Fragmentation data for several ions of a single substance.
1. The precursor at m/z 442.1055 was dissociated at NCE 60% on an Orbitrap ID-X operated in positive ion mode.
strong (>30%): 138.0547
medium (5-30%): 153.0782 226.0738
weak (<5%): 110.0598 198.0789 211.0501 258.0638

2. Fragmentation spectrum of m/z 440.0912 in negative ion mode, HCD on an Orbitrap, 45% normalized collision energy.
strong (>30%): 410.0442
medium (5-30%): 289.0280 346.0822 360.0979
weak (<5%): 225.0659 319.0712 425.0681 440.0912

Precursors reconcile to 441.0982 from 442.1055 as [M+H]+; 441.0985 from 440.0912 as [M-H]-.
What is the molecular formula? C21H19N3O6S
For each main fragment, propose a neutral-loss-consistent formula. from the [M+H]+ precursor, 153.0782 C8H11NO2+; 138.0547 C7H8NO2+; 110.0598 C6H8NO+
Common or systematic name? N-(2,5-dimethoxyphenyl)-11-methyl-10-oxo-10,11-dihydropyrido[3,2-b][1,4]benzoxazepine-8-sulfonamide
Proposed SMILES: N1(C)C(=O)c2cc(S(=O)(=O)Nc3cc(OC)ccc3OC)ccc2Oc2cccnc21
